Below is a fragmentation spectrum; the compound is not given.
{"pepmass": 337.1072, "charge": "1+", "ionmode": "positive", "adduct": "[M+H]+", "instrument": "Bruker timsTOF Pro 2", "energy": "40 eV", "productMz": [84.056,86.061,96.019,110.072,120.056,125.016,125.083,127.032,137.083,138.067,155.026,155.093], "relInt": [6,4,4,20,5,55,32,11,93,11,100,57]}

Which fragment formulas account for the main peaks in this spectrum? 155.093 C6H11N4O+, 155.026 C8H8ClO+, 137.083 C6H9N4+. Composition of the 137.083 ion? C6H9N4+. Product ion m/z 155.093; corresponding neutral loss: C9H7ClO2. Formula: C15H17ClN4O3. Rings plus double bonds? 9. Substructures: amide, methoxy, benzene ring, aryl chloride. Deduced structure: COc1ccc(Cl)cc1CC(=O)NC1CCOC1c1ncn[nH]1.
